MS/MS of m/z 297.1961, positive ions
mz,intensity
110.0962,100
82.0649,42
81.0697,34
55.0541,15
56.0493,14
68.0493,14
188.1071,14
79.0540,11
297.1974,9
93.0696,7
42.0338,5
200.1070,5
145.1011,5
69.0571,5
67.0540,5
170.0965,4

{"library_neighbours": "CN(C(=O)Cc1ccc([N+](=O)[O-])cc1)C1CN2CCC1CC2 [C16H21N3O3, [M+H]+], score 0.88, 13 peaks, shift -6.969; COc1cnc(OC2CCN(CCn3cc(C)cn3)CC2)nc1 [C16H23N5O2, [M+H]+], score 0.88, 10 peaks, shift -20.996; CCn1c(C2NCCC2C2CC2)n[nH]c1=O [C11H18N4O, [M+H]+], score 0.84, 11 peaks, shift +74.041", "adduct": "[M+H]+", "neutral_mass": "296.1889", "formula": "C19H24N2O", "fragments": "110.0962 C7H12N+; 82.0649 C5H8N+; 81.0697 C6H9+", "rdbe": "9", "class": "Isoquinolones and derivatives", "smiles": "O=C1c2cccc3c2C(CCC3)CN1C1CN2CCC1CC2", "name": "Palonosetron", "instrument": "Orbitrap ID-X", "collision_energy": "NCE 60"}
